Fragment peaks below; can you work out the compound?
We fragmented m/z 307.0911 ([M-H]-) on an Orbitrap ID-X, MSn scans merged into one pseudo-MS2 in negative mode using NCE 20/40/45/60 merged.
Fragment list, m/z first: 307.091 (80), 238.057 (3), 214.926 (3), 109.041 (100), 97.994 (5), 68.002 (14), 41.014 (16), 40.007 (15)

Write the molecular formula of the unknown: C18H16N2OS
SMILES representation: O=C(Nc1ncc(Cc2cccc3ccccc23)s1)C1CC1
